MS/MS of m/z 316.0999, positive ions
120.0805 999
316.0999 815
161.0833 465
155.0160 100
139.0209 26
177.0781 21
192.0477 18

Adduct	[M+H]+
Candidate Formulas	C17H17NO3S (-0.9 ppm), C9H21N3O5S2 (+1.1 ppm), C8H19FN5O3PS (-1.3 ppm), C12H18ClN5OS (+1.8 ppm), C9H19ClFN5O2S (-1.8 ppm); 24 CHNOPSFCl formulas within 5 ppm
Formula	C17H17NO3S
Fragments	161.0833 C10H11NO+; 155.0160 C7H7O2S+; 120.0805 C8H10N+
Smiles	Cc1ccc(S(=O)(=O)CC(=O)N2CCc3ccccc32)cc1
Instrument	Orbitrap ID-X
Collision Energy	20% (normalized)
